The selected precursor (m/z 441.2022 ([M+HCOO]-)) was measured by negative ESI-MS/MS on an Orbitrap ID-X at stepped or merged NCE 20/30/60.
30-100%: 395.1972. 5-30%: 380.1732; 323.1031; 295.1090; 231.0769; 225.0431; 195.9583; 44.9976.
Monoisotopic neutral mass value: 396.2049. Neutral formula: C23H28N2O4. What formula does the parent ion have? C24H29N2O6-. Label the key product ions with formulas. 395.1972 C23H27N2O4-; 380.1732 C22H24N2O4-; 323.1031 C18H15N2O4-; 295.1090 C17H15N2O3-; 231.0769 C12H11N2O3-. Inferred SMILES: CCCCOc1ccc(C(=O)Nc2ccc(OC)c(N3CCCCC3=O)c2)cc1.
